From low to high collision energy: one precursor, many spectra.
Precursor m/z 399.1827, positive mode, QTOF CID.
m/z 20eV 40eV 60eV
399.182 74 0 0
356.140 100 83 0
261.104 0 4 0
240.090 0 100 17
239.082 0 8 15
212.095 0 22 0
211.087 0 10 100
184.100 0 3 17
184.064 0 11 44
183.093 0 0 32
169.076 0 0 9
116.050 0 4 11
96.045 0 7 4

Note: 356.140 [C22H18N3O2+] is the top peak at low CE, replaced by 211.087 [C13H11N2O+] once the energy is high.
{"adduct": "[M+H]+", "fragments": "356.140 C22H18N3O2+, 240.090 C14H12N2O2+, 239.082 C14H11N2O2+, 212.095 C13H12N2O+, 211.087 C13H11N2O+, 184.100 C12H12N2+, 184.064 C11H8N2O+, 183.093 C12H11N2+", "formula": "C24H22N4O2", "smiles": "CN1CCc2nc(C=Cc3cccc(OCc4cccc(C#N)c4)c3)[nH]c(=O)c2C1", "name": "3-{[3-(2-{6-methyl-4-oxo-3H,4H,5H,6H,7H,8H-pyrido[4,3-d]pyrimidin-2-yl}ethenyl)phenoxy]methyl}benzonitrile"}
